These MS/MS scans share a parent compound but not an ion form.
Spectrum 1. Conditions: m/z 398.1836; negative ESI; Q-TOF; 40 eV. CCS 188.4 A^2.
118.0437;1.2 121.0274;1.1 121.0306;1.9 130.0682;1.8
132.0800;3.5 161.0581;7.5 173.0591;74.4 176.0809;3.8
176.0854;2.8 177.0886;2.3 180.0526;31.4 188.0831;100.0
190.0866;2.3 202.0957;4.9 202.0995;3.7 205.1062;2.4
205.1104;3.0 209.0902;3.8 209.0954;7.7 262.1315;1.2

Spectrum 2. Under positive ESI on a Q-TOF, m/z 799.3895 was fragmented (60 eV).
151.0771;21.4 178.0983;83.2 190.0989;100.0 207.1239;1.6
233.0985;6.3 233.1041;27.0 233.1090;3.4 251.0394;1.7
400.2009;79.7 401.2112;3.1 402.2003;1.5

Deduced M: 399.1909 from 398.1836 as [M-H]-, 399.1911 from 799.3895 as [2M+H]+.
Q: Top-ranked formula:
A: C20H25N5O4
Q: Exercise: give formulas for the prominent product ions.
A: from the [2M+H]+ precursor, 233.1041 C11H13N4O2+, 190.0989 C10H12N3O+, 178.0983 C9H12N3O+, 151.0771 C9H11O2+
Q: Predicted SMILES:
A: COc1ccc(CNC(=O)NCc2c(C)nc3c(c2C)c(=O)[nH]n3C)cc1OC
